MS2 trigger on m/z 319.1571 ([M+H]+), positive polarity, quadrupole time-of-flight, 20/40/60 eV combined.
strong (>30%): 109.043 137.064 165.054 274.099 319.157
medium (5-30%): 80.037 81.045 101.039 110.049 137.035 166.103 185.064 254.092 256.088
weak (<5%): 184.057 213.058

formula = C16H19FN4O2
smiles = COc1ccc(C(=O)NCc2ccc(CN(C)C)c(F)c2)nn1
